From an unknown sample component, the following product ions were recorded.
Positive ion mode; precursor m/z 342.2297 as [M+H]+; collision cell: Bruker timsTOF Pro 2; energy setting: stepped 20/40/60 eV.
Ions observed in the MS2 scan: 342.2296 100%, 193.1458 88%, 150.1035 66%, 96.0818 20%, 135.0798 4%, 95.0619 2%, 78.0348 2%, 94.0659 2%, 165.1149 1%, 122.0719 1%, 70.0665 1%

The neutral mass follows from [M+H]+ as 342.2297 - 1.0073 = 341.2224 Da.
Mass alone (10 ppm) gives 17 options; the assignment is C19H27N5O, error +2.5 ppm, RDBE 9.
Top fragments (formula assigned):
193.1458 C10H17N4+, loss of C9H11NO
150.1035 C8H12N3+, loss of C11H16N2O
96.0818 C6H10N+, loss of C13H18N4O
Rough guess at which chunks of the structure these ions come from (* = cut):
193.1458 *CN1CCC(c2n[nH]c(CC)n2)CC1
96.0818 *CN1CCC(*)CC1
The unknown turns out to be N-(2,4-dimethylphenyl)-2-[4-(5-ethyl-1H-1,2,4-triazol-3-yl)piperidin-1-yl]acetamide; its formula is C19H27N5O and its SMILES is CCc1nc(C2CCN(CC(=O)Nc3ccc(C)cc3C)CC2)n[nH]1.
